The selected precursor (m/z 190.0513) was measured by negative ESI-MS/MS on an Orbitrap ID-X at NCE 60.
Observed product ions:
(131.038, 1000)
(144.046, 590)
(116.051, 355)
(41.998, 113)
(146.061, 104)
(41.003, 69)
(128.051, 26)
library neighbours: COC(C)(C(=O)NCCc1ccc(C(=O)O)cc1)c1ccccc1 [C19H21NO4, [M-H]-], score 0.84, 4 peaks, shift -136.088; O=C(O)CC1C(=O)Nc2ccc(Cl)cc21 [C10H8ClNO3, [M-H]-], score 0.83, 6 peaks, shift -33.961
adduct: [M-H]-
formula: C10H9NO3
neutral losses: CO2 (carbon dioxide) to 146.061; CH2O2 (formic acid (or H2O + CO)) to 144.046
smiles: O=C(O)CC1C(=O)Nc2ccccc21
name: Oxindole-3-acetic acid
